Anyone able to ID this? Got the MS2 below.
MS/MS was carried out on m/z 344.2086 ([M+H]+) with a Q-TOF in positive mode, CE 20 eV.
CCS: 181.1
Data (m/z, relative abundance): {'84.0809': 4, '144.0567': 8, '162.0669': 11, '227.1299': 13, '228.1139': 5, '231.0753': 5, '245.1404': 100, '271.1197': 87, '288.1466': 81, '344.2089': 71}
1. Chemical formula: C18H25N5O2
2. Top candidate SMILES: CC(C)(C)NC(=O)N1CCC(NC(=O)c2cn3ccccc3n2)CC1
